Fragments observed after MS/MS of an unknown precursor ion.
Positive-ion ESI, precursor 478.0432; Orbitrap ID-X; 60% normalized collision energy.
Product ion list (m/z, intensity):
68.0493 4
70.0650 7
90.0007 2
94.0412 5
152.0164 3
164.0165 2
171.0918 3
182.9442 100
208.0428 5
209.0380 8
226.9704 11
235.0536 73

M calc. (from [M+H]+): 478.0432 - 1.0073 = 477.0359 Da
Allowing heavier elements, C20H20BrN3O4S fits at +0.3 ppm (RDBE 12).
Peak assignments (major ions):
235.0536 C11H11N2O2S+, loss of C9H10BrNO2
226.9704 C9H8BrO2+, loss of C11H13N3O2S
209.0380 C9H9N2O2S+, loss of C11H12BrNO2
208.0428 C10H10NO2S+, loss of C10H11BrN2O2
182.9442 C7H4BrO+, loss of C13H17N3O3S
171.0918 C11H11N2+, loss of C9H10BrNO4S
94.0412 C6H6O+, loss of C14H15BrN3O3S
70.0650 C4H8N+, loss of C16H13BrN2O4S
68.0493 C4H6N+, loss of C16H15BrN2O4S
All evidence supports C20H20BrN3O4S with the connectivity C(=O)(OCCN1CCN(C2=NS(=O)(=O)c3ccccc32)CC1)c1ccccc1Br.
